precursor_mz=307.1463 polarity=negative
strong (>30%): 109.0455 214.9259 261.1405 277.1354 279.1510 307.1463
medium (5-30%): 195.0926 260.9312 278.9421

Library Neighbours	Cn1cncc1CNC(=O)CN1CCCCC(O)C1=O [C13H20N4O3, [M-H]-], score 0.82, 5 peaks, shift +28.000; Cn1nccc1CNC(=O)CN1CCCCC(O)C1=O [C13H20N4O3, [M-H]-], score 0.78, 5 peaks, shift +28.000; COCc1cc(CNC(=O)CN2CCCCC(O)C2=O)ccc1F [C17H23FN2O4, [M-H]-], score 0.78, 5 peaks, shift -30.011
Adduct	[M-H]-
Neutral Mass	308.1536
Candidate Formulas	C16H21FN2O3 (-0.1 ppm), C9H21FN8OS (-2.4 ppm), C10H22FN6O2P (+3.2 ppm); 14 CHNOPSFCl formulas within 5 ppm
Formula	C16H21FN2O3
Groups	amide; lactam; alcohol; benzene ring; aryl fluoride
Smiles	Cc1ccc(CNC(=O)CN2CCCCC(O)C2=O)cc1F
Instrument	Orbitrap ID-X
Collision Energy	stepped or merged NCE 20/30/60
